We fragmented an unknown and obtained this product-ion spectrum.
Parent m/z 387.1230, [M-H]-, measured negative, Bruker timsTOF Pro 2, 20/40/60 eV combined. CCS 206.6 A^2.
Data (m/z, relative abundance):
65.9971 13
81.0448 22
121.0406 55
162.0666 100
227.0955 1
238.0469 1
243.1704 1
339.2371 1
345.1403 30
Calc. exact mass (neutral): 388.1302. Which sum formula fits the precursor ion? C19H20ClN4O3-. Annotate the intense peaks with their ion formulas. 162.0666 C8H8N3O-; 121.0406 C6H5N2O-; 81.0448 C4H5N2-; 65.9971 C3NO-. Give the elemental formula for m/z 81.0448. C4H5N2-. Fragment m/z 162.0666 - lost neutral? C11H12ClNO2. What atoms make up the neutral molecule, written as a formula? C19H21ClN4O3. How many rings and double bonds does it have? 11. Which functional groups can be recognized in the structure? amide, benzene ring, pyrazole, aryl chloride. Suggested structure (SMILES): CCC(CNC(=O)c1cc(Cn2cc(C)cn2)on1)Oc1ccccc1Cl.
